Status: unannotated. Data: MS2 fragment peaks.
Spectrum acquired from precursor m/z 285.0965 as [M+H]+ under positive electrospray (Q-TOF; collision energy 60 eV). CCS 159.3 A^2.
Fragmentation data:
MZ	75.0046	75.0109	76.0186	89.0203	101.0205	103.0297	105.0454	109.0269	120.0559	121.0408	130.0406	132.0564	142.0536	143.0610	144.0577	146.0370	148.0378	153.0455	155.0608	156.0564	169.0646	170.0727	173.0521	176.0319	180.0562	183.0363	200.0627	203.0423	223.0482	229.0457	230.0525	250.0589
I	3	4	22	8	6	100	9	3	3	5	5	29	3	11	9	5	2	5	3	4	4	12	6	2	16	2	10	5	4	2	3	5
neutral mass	284.0885
fragments	143.0610 C6H8FN2O+, 89.0203 C4H3F2+, 76.0186 C5H2N+
formula	C12H11F3N4O
name	(3S,4S)-1-(4-cyanopyridin-2-yl)-4-(trifluoromethyl)pyrrolidine-3-carboxamide
smiles	N#Cc1ccnc(N2CC(C(N)=O)C(C(F)(F)F)C2)c1
